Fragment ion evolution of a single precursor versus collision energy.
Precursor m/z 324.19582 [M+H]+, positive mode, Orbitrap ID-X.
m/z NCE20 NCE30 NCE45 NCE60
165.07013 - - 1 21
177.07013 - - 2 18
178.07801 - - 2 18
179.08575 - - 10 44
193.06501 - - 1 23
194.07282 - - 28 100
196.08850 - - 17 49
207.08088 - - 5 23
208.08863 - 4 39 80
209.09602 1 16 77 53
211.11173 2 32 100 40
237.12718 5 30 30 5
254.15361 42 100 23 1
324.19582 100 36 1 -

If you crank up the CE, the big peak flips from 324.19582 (C21H26NO2+) to 194.07282 (C14H10O+).
Fragments: 254.15361 C17H20NO+; 237.12718 C17H17O+; 211.11173 C15H15O+; 209.09602 C15H13O+; 208.08863 C15H12O+; 207.08088 C15H11O+; 196.08850 C14H12O+; 194.07282 C14H10O+
Formula: C21H25NO2
Smiles: CCCC(=O)N1CCc2c(-c3ccc(OC)cc3)cccc2C1C
Name: 1-[5-(4-METHOXYPHENYL)-1-METHYL-1,2,3,4-TETRAHYDROISOQUINOLIN-2-YL]BUTAN-1-ONE
